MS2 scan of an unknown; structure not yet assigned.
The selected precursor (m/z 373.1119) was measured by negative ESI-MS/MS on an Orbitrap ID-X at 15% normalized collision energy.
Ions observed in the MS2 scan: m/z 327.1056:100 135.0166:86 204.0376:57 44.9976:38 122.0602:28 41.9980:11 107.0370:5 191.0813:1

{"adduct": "[M+HCOO]-", "neutral_mass": "328.1147", "precursor_ion": "C15H16F3N4O4-", "fragments": "41.9980 CNO-", "diagnostic_ions": "41.9980 = cyanate", "formula": "C14H15F3N4O2", "rdbe": "8", "groups": "methoxy, urea, benzene ring, pyrazole, trifluoromethyl", "smiles": "FC(F)(F)c1ccn(CCNC(=O)Nc2cccc(OC)c2)n1"}
